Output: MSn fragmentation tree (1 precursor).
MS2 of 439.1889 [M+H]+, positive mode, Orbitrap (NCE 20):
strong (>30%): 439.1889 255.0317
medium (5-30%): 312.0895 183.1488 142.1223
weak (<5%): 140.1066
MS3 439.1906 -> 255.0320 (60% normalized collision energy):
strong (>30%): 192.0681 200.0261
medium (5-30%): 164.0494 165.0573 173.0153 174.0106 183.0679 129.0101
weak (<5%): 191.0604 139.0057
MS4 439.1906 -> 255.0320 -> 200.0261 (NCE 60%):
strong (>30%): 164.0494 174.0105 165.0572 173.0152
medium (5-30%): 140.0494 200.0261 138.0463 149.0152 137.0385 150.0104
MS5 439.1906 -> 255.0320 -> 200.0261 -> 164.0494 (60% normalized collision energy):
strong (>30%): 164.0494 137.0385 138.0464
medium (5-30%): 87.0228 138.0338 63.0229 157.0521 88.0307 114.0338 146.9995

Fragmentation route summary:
C24H28ClN4O2+ -(C10H20N2O)-> C14H8ClN2O+ -(C2HNO)-> C12H7ClN+ -(ClH)-> C12H6N+
formula	C24H27ClN4O2
smiles	O=C(c1ccc2ncn(-c3ccc(Cl)cc3)c2c1)N1CCCN(CC2CCCO2)CC1
